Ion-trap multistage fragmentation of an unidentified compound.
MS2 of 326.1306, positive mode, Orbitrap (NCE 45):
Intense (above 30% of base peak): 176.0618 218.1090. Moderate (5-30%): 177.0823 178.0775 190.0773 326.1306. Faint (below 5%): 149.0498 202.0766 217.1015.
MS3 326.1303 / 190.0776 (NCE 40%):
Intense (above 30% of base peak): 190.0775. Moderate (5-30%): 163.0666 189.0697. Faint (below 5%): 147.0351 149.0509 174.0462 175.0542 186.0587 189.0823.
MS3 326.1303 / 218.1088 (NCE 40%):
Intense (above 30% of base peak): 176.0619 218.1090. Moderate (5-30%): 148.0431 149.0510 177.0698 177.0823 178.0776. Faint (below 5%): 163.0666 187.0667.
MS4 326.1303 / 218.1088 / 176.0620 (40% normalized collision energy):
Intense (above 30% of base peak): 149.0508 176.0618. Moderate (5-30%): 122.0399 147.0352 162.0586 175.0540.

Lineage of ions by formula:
C18H17FN3O2+, minus C8H8O2 gives C10H9FN3+
C18H17FN3O2+, minus C6H4O2 gives C12H13FN3+, minus C3H6 gives C9H7FN3+
Question: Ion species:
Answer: [M+H]+
Question: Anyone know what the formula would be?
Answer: C18H16FN3O2
Question: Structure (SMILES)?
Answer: c1cc2ncnc(N(C)CC3COc4ccccc4O3)c2cc1F
